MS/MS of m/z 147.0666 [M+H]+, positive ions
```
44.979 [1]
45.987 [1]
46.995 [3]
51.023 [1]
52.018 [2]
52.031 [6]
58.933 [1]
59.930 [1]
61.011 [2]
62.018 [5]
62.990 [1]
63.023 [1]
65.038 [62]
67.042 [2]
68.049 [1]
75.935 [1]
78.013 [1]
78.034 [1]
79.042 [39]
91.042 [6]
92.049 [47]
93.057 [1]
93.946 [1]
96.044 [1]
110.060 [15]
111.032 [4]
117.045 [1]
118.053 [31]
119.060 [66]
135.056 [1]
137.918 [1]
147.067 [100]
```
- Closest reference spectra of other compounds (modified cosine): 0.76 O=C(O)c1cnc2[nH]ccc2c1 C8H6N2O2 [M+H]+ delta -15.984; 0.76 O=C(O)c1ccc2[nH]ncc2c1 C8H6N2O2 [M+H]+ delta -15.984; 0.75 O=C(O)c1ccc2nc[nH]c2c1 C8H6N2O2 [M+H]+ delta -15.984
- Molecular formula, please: C7H6N4
- Proposed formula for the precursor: C7H7N4+
- Which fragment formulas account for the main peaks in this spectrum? 79.042 C5H5N+
- IHD? 7
- Chemical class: Organoheterocyclic compounds > Pyridines and derivatives > Pyridyltriazoles
- Resolved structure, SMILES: c1cncc(-c2cn[nH]n2)c1
- Instrument: Orbitrap ID-X
- Collision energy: stepped or merged NCE 20/45/60
